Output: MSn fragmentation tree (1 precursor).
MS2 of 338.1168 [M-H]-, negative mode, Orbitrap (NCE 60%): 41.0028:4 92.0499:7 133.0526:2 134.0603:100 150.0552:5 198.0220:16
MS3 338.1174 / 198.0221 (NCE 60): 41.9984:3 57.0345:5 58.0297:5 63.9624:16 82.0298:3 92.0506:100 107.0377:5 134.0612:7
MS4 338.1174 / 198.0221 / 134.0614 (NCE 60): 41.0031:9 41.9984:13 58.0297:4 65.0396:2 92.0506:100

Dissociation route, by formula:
C15H20N3O4S-, minus C7H12N2O gives C8H8NO3S-, minus O2S gives C8H8NO-
formula	C15H21N3O4S
smiles	CC(=O)Nc1ccc(S(=O)(=O)NNC(=O)C2CCCCC2)cc1
